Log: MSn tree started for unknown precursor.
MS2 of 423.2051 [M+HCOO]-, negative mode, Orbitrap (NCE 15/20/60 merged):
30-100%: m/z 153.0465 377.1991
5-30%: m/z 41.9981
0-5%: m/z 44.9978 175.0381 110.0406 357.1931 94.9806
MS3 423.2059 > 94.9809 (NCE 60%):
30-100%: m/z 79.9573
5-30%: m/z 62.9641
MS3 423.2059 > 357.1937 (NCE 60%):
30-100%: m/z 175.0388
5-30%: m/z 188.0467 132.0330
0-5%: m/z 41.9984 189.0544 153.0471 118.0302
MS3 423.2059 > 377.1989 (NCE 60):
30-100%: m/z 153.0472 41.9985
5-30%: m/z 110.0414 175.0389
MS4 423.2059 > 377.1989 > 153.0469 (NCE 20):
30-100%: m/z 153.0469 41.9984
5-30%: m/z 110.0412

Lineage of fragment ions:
C20H28FN4O5- -(CH3FO2)-> C19H25N4O3-
C20H28FN4O5- -(CH2O2)-> C19H26FN4O3- -(C12H20N2O2)-> C7H6FN2O-
{"formula": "C19H27FN4O3", "smiles": "NC(=O)c1ccc(F)c(NC(=O)NCC2(N3CCOCC3)CCCCC2)c1"}
